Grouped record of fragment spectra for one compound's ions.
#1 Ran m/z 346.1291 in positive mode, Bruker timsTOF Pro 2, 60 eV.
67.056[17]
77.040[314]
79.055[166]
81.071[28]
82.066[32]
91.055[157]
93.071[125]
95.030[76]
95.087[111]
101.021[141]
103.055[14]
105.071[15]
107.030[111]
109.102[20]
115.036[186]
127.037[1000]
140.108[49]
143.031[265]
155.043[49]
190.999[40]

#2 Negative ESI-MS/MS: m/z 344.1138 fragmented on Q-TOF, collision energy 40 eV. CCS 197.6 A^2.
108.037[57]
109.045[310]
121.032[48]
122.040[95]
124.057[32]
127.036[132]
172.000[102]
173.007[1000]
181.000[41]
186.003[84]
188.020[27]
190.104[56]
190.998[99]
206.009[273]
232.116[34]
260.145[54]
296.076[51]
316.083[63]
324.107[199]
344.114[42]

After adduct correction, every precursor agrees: 345.1218 from 346.1291 as [M+H]+; 345.1211 from 344.1138 as [M-H]-.
Molecular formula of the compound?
C16H21F2NO3S
Write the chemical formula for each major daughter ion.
from the [M-H]- precursor, 324.107 C16H19FNO3S-, 206.009 C7H6F2NO2S-, 173.007 C7H6FO2S-, 127.036 C7H5F2-, 109.045 C7H6F-
So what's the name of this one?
2,4-difluoro-5-methyl-N-({5-oxaspiro[3.5]nonan-8-yl}methyl)benzene-1-sulfonamide
Any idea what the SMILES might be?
Cc1cc(S(=O)(=O)NCC2CCOC3(CCC3)C2)c(F)cc1F
